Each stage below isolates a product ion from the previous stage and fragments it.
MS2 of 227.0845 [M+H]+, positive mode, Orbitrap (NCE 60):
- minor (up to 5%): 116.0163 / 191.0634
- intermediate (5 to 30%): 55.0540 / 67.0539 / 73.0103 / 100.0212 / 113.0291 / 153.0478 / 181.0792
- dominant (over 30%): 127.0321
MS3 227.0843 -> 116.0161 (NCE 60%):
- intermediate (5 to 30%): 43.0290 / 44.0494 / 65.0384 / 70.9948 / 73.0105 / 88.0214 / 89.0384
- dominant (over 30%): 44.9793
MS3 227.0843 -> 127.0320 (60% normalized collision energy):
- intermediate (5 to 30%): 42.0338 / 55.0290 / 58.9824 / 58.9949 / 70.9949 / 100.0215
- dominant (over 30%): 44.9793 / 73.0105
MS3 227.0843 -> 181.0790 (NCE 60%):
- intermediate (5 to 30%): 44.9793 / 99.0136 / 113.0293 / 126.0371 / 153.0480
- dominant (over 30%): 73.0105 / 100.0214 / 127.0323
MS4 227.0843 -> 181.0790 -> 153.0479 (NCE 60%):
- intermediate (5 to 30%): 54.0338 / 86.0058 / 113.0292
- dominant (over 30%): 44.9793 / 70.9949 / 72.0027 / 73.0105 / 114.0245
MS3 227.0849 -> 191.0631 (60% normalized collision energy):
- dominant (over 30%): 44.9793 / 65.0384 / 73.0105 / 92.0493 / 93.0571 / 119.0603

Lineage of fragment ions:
C10H15N2O2S+ -(C5H8O2)-> C5H7N2S+
C10H15N2O2S+ -(CH2O2)-> C9H13N2S+ -(C2H4)-> C7H9N2S+
C10H15N2O2S+ -(H4O2)-> C10H11N2S+
1. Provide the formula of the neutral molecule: C10H14N2O2S
2. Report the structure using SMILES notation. Cc1csc(N2CCC(C(=O)O)CC2)n1
